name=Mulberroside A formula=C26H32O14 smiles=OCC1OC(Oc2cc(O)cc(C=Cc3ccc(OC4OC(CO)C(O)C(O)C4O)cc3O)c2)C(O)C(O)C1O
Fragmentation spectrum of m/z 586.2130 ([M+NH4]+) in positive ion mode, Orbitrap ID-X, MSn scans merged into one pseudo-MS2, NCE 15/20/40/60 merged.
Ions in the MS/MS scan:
68.9970 13 <C3HO2+>; 77.0385 8 <C6H5+>; 79.0541 9 <C6H7+>; 85.0282 8 <C4H5O2+>; 95.0491 11 <C6H7O+>; 107.0490 79 <C7H7O+>; 123.0440 10 <C7H7O2+>; 135.0439 42 <C8H7O2+>; 136.0517 13 <C8H8O2+>; 152.0620 11; 161.0597 24 <C10H9O2+>; 181.0649 14 <C13H9O+>; 199.0755 16 <C13H11O2+>; 227.0704 30 <C14H11O3+>; 245.0809 100 <C14H13O4+>; 407.1346 17 <C20H23O9+>
